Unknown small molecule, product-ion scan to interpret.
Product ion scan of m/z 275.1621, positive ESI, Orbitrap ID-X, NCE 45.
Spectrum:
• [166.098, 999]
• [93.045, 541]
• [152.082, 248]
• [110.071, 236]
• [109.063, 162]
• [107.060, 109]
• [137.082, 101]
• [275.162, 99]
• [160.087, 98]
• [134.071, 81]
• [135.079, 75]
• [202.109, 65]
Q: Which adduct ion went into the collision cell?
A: [M+H]+
Q: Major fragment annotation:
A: 166.098 C8H12N3O+; 160.087 C9H10N3+; 152.082 C7H10N3O+; 137.082 C6H9N4+; 110.071 C5H8N3+; 109.063 C5H7N3+; 107.060 C6H7N2+; 93.045 C5H5N2+
Q: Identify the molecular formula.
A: C13H18N6O
Q: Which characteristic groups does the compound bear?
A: methoxy, pyrimidine
Q: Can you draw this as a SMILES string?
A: COCc1nc(C)cc(N2CC(c3n[nH]c(C)n3)C2)n1
